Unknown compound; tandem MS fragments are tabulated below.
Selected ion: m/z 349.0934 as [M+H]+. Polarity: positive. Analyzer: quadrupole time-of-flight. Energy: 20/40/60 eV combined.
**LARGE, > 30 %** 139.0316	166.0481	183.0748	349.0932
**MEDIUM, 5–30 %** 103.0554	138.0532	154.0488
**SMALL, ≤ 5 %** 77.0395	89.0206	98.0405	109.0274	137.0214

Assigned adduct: [M+H]+. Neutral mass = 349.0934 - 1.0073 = 348.0861 Da.
We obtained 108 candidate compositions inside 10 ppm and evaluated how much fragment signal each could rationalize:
C10H14ClFN8O3 -0.1 ppm, 100%
C11H17F4N2O4P -0.2 ppm, 100%
C10H13F5N4O4 +1.2 ppm, 100%
C15H13FN4O5 -2.5 ppm, 100%
C15H16ClF3N2O2 +2.5 ppm, 100%
Tie-break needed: C15H16ClF3N2O2 = C10H13F5N4O4 on fragment coverage. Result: C15H16ClF3N2O2 (+2.5 ppm, RDBE 7).
Product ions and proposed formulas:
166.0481 C6H7F3NO+, loss of C9H10ClNO
154.0488 C5H7F3NO+, loss of C10H10ClNO
138.0532 C5H7F3N+, loss of C10H10ClNO2
137.0214 C5H4F3O+, loss of C10H13ClN2O
Annotation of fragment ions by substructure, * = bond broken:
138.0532 *C1CN(*)CC1C(F)(F)F
Solution: (3S,4S)-1-[2-(2-chloro-3-methylphenyl)acetyl]-4-(trifluoromethyl)pyrrolidine-3-carboxamide (C15H16ClF3N2O2), SMILES Cc1cccc(CC(=O)N2CC(C(N)=O)C(C(F)(F)F)C2)c1Cl.
